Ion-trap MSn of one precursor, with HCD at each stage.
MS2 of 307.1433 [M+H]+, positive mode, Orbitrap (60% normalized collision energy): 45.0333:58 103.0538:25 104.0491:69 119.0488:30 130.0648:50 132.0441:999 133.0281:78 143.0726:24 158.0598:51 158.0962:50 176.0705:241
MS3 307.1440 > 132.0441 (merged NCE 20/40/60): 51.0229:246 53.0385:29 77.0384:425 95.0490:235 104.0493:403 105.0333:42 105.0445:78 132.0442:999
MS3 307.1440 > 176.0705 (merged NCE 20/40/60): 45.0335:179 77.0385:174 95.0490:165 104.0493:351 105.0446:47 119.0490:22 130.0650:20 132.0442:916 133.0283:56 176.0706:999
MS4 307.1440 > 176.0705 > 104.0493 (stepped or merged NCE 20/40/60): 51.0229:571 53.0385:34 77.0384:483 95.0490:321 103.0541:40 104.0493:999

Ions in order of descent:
C19H19N2O2+ -(C11H13NO)-> C8H6NO+
C19H19N2O2+ -(C9H9N)-> C10H10NO2+ -(C3H4O2)-> C7H6N+
FORMULA	C19H18N2O2
SMILES	Cn1cc(C2c3ccccc3C(=O)N2CCO)c2ccccc21
